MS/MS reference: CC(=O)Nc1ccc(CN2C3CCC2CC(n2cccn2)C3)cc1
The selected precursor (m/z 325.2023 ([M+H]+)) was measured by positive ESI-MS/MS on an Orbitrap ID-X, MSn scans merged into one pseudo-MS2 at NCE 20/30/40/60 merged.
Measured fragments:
m_z = [67.0541, 77.0385, 79.0541, 106.0649, 110.0963, 148.0755, 178.1338, 325.2024]
rel = [18, 21, 18, 100, 16, 30, 14, 21]
